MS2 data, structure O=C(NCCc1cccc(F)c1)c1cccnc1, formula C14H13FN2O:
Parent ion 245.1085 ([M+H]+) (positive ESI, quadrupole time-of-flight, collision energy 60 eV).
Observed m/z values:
+ <5% | 107.0615	108.0449 [C6H6NO+]	135.0563 [C7H7N2O+]
++ 5-30% | 77.0392	78.0345	103.0547 [C8H7+]
+++ >30% | 79.0425	80.0499 [C5H6N+]
